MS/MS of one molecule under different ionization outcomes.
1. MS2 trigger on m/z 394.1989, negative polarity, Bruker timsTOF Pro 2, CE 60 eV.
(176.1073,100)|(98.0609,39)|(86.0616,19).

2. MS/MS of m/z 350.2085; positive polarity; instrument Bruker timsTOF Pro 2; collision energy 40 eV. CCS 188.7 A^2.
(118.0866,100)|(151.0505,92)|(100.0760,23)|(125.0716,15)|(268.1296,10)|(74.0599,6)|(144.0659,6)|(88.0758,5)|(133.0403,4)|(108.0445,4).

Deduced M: 349.2007 from 394.1989 as [M+HCOO]-, 349.2012 from 350.2085 as [M+H]+.
Molecular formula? C18H27N3O4
Write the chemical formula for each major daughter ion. from the [M+HCOO]- precursor, 176.1073 C11H14NO-, 98.0609 C5H8NO-, 86.0616 C4H8NO-
Annotated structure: O=C(NCc1ccnc(OC2CCCCC2)c1)N1CCOC(CO)C1
Which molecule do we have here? N-{[2-(cyclohexyloxy)pyridin-4-yl]methyl}-2-(hydroxymethyl)morpholine-4-carboxamide
